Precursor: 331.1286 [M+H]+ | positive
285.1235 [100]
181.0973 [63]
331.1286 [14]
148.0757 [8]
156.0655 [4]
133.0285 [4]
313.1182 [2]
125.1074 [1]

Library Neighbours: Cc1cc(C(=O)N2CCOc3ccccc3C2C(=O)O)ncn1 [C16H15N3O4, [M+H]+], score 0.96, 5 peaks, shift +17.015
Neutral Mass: 330.1216
Candidate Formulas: C17H18N2O5 (-0.8 ppm), C14H22ClF3O3 (+1.1 ppm), C9H22N4O7S (+1.2 ppm), C10H18N8O3S (-2.8 ppm); 30 CHNOPSFCl formulas within 5 ppm
Formula: C17H18N2O5
Fragments: 285.1235 C16H17N2O3+, 181.0973 C9H13N2O2+, 148.0757 C9H10NO+, 133.0285 C8H5O2+
Smiles: C(=O)(O)C1c2ccccc2OCCN1C(=O)c1coc(CCC)n1
Instrument: Orbitrap ID-X
Collision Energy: 15% (normalized)
